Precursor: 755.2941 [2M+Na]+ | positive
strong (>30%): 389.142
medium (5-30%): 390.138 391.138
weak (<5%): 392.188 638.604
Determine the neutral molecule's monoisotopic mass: 366.1514. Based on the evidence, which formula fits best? C20H22N4OS. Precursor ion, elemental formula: C40H44N8NaO2S2+. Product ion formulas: 389.142 C20H22N4NaOS+. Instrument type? Bruker timsTOF Pro 2. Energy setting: 20 eV. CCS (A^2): 279.6.
